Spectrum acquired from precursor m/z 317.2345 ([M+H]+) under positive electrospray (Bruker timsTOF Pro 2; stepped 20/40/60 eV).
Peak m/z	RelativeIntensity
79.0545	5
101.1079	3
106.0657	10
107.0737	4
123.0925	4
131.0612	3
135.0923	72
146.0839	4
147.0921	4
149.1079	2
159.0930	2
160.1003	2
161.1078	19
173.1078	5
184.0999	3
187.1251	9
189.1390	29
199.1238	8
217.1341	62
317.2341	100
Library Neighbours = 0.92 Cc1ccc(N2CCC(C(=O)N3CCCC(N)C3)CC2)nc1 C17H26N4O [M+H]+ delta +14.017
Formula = C18H28N4O
Fragments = 217.1341 C13H17N2O+; 199.1238 C13H15N2+; 189.1390 C12H17N2+; 187.1251 C12H15N2+; 173.1078 C11H13N2+; 161.1078 C10H13N2+; 135.0923 C8H11N2+; 106.0657 C7H8N+
Rdbe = 7
Smiles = CCc1ccc(N2CCC(C(=O)N3CCN(C)CC3)CC2)nc1
